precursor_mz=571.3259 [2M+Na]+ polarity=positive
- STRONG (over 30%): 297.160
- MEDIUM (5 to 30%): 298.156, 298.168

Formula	C16H22N2O2
Instrument	Bruker timsTOF Pro 2
Collision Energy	20 eV
Ccs	231.0
